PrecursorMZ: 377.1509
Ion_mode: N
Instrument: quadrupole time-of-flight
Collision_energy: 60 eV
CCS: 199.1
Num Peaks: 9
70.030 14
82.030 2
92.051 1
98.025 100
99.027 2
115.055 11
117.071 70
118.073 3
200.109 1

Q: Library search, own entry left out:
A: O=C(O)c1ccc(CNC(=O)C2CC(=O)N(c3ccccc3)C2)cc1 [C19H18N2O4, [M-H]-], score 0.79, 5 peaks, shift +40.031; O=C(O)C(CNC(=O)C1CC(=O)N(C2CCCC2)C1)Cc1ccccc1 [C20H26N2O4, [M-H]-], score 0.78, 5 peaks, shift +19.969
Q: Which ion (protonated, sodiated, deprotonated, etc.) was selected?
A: [M-H]-
Q: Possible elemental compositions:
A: C22H22N2O4 (+0.6 ppm), C12H20F2N8O4 (+1.6 ppm), C14H27ClN6O2S (-6.1 ppm), C18H18N8O2 (+7.7 ppm); 100 CHNOPSFCl formulas within 10 ppm
Q: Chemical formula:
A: C22H22N2O4
Q: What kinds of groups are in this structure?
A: carboxylic acid, amide, lactam, benzene ring, pyrrolidine
Q: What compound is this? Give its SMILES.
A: O=C(O)C1CN(C(=O)C2CC(=O)N(c3ccccc3)C2)CC1c1ccccc1
Q: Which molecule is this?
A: (3S,4R)-1-(5-oxo-1-phenylpyrrolidine-3-carbonyl)-4-phenylpyrrolidine-3-carboxylic acid
